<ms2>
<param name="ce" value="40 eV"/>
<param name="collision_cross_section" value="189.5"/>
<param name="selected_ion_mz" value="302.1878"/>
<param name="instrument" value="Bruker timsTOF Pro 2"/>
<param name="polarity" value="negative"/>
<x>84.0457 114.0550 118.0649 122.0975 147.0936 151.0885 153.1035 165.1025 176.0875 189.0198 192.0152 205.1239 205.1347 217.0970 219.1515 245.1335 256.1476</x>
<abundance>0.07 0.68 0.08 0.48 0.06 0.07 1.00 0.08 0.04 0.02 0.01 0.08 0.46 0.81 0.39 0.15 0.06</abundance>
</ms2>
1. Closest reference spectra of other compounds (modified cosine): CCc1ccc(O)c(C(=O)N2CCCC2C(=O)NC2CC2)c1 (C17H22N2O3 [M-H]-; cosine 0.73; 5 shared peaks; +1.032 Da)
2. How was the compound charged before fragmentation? [M-H]-
3. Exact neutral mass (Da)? 303.1947
4. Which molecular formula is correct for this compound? C17H25N3O2
5. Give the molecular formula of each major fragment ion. 217.0970 C12H13N2O2-; 153.1035 C8H13N2O-; 122.0975 C8H12N-
6. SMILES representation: CC(C)Cc1c[nH]c(C(=O)N2CCCC2C(=O)NC2CC2)c1
